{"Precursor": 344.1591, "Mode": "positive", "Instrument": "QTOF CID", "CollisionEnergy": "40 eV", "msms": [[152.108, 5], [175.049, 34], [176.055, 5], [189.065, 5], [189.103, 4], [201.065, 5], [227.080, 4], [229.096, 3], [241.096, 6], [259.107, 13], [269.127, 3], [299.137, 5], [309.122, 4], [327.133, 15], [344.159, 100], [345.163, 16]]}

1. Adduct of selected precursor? [M+H]+
2. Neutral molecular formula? C16H20F3N3O2
3. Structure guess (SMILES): C1(C(N)=O)CCOC1C1CCN(c2ccnc(C(F)(F)F)c2)CC1
